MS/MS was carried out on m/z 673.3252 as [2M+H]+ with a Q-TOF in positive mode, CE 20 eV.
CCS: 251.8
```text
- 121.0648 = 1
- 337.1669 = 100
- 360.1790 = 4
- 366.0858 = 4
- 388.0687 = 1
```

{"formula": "C19H20N4O2", "fragments": "337.1669 C19H21N4O2+", "smiles": "COc1ccccc1CN(C(=O)c1cnc2c(c1)ncn2C)C1CC1"}
